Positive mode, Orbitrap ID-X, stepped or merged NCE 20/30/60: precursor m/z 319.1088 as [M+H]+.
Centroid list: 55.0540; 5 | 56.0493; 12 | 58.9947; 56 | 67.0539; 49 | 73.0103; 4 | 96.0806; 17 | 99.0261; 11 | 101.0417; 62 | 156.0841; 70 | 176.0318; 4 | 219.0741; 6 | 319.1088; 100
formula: C14H17F3N2OS
smiles: FC(F)(F)c1cc(OC2CN(C3CCSCC3)C2)ccn1
name: 4-{[1-(thian-4-yl)azetidin-3-yl]oxy}-2-(trifluoromethyl)pyridine
